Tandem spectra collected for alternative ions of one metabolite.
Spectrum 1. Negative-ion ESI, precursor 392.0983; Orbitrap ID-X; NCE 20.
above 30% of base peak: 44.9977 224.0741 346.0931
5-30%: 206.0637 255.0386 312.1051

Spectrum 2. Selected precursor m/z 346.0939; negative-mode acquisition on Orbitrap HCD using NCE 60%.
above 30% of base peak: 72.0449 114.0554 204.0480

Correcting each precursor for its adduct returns 347.1001 from 392.0983 as [M+HCOO]-, 347.1012 from 346.0939 as [M-H]-.
Formula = C18H21NO2S2
Fragments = from the [M+HCOO]- precursor, 346.0931 C18H20NO2S2-, 255.0386 C11H13NO2S2-, 224.0741 C11H14NO2S-, 206.0637 C11H12NOS-
Smiles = O=C(CSCc1ccccc1)NCC1(O)CCCc2sccc21
